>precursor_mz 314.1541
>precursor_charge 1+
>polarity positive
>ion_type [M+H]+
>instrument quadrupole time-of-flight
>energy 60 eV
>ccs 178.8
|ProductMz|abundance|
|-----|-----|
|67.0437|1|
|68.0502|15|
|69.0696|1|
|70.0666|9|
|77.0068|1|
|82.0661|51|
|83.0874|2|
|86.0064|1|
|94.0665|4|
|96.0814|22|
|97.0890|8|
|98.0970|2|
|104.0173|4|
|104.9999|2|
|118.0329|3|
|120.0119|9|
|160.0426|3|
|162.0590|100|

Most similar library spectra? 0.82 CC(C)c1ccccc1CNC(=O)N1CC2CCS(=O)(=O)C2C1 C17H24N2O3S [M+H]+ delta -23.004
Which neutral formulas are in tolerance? C14H23N3O3S (+2.6 ppm), C17H19F4N (+4.7 ppm), C8H24N7O2PS (+5.9 ppm), C11H19N7O4 (-9.7 ppm); 32 CHNOPSFCl formulas within 10 ppm
Molecular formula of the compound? C14H23N3O3S
Loss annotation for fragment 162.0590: C8H12N2O
Identify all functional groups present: sulfone, tertiary amine
Identify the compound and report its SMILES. CC1CN(Cc2noc(C3CCCCC3)n2)CCS1(=O)=O
Molecule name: 4-[(5-cyclohexyl-1,2,4-oxadiazol-3-yl)methyl]-2-methyl-1lambda6-thiomorpholine-1,1-dione
